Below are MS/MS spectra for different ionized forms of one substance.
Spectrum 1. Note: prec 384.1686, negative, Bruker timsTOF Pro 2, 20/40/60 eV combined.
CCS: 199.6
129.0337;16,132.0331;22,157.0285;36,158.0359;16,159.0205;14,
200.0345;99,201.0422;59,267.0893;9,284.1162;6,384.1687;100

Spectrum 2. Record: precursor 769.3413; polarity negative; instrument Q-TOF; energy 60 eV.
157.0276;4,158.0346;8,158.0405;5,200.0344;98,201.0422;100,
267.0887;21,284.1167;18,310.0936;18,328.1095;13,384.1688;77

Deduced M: 385.1759 from 384.1686 as [M-H]-, 385.1743 from 769.3413 as [2M-H]-.
FORMULA	C19H23N5O4
FRAGMENTS	from the [M-H]- precursor, 284.1162 C14H14N5O2-; 267.0893 C14H11N4O2-; 201.0422 C9H5N4O2-; 159.0205 C8H3N2O2-; 158.0359 C8H4N3O-
SMILES	CC(C)(C)OC(=O)NC1(c2noc(-c3cccc4[nH]c(=O)[nH]c34)n2)CCCC1
